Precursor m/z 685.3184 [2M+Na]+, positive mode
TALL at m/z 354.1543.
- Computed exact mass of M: 331.1644
- Based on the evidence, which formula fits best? C16H21N5O3
- Looking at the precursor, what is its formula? C32H42N10NaO6+
- Major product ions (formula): 354.1543 C16H21N5NaO3+
- MS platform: Bruker timsTOF Pro 2
- Energy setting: 60 eV
- CCS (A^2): 252.5
